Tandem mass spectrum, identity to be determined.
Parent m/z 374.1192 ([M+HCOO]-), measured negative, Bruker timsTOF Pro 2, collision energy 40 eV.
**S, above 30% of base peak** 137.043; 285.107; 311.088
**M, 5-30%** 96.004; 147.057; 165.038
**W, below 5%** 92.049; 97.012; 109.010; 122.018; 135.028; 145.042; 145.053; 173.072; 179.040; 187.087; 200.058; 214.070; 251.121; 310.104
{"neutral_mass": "329.1198", "precursor_ion": "C18H20N3O4S-", "fragments": "311.088 C17H15N2O2S-, 285.107 C16H17N2OS-, 187.087 C11H11N2O-, 173.072 C10H9N2O-, 165.038 C9H9OS-, 147.057 C8H7N2O-, 137.043 C8H9S-, 96.004 C5H4S-", "formula": "C17H19N3O2S", "rdbe": "10", "groups": "amide, urea, benzene ring, thiophene", "smiles": "N(C(N)=O)c1cccc(CNC(=O)C2CC2c2ccc(C)s2)c1", "name": "N-{[3-(carbamoylamino)phenyl]methyl}-2-(5-methylthiophen-2-yl)cyclopropane-1-carboxamide"}
